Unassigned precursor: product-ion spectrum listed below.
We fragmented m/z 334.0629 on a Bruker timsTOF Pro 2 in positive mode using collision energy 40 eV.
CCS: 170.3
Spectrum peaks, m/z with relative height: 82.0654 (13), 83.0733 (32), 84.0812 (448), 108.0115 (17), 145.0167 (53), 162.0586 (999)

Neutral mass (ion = [M+H]+): 334.0629 - 1.0073 = 333.0556 Da.
Accurate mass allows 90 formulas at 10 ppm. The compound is C12H16ClN3O4S (+1.9 ppm, 6 rings plus double bonds).
Fragment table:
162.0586 C6H12NO2S+, loss of C6H5ClN2O2
145.0167 C5H6ClN2O+, loss of C7H11NO3S
84.0812 C5H10N+, loss of C7H7ClN2O4S; tetrahydropyridinium (piperidine type)
83.0733 C5H9N+, loss of C7H8ClN2O4S
Candidate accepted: CS(=O)(=O)N1CCCCC1C(=O)Nc1ncc(Cl)cc1O, C12H16ClN3O4S.
